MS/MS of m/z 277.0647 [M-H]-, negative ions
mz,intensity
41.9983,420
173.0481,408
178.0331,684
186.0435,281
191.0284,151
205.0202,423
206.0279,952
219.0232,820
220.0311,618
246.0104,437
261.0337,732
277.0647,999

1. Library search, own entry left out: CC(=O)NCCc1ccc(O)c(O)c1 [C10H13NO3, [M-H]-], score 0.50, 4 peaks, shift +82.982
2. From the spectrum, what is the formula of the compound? C13H14N2O3S
3. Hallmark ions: 41.9983 = cyanate
4. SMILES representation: CC1(O)CN(C(=O)c2ccc3c(c2)NC(=O)CS3)C1
5. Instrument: Orbitrap ID-X, MSn scans merged into one pseudo-MS2
6. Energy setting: merged NCE 20/30/40/60
